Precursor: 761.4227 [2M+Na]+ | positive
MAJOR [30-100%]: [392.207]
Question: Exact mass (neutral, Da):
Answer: 369.2165
Question: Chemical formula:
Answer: C20H27N5O2
Question: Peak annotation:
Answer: 392.207 C20H27N5NaO2+
Question: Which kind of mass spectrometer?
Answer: Bruker timsTOF Pro 2
Question: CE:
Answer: 20/40/60 eV combined
Question: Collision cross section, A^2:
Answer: 287.8
